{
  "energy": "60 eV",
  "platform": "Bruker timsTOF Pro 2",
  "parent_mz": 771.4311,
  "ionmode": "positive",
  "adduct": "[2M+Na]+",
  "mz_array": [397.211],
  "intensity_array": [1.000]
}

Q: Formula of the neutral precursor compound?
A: C21H30N2O4
Q: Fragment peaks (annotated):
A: 397.211 C21H30N2NaO4+
